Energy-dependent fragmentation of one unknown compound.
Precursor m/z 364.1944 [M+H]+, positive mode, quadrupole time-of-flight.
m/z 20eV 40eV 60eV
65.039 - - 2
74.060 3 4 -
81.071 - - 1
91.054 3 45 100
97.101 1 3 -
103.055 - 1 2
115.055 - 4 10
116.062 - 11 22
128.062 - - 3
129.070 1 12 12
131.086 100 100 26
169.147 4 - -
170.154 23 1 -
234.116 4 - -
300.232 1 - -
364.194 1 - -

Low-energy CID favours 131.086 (C10H11+), whereas high-energy CID favours 91.054 (C7H7+).
Peak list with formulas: 170.154 C10H20NO+; 131.086 C10H11+; 129.070 C10H9+; 116.062 C9H8+; 91.054 C7H7+
Elemental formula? C20H29NO3S
Candidate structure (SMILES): C(c1ccccc1C1CC1)S(=O)(=O)C(C)C(=O)NC1CCCCC1C
